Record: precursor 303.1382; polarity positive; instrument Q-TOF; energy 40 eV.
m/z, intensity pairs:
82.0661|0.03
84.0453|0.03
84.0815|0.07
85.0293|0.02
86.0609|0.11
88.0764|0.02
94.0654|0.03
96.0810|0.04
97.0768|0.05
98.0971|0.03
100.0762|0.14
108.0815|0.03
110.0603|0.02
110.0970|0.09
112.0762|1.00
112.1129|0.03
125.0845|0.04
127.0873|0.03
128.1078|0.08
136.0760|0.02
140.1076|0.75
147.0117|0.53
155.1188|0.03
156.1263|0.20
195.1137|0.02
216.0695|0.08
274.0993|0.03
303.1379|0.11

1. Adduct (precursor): [M+H]+
2. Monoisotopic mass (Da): 302.1300
3. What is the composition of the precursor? C13H23N2O4S+
4. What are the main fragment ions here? 156.1263 C8H16N2O+; 147.0117 C5H7O3S+; 140.1076 C8H14NO+; 112.0762 C6H10NO+; 100.0762 C5H10NO+
5. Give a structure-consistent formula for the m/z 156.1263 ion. C8H16N2O+
6. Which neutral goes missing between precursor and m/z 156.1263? C5H7O3S
7. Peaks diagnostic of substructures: 100.0762 = methylene-morpholinium
8. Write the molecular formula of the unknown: C13H22N2O4S
9. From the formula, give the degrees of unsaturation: 4
10. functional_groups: amide, tertiary amine, morpholine
11. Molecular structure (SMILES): C1(C(=O)NCC2(N3CCOCC3)CC2)(S(C)(=O)=O)CC1
12. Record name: 1-methanesulfonyl-N-{[1-(morpholin-4-yl)cyclopropyl]methyl}cyclopropane-1-carboxamide
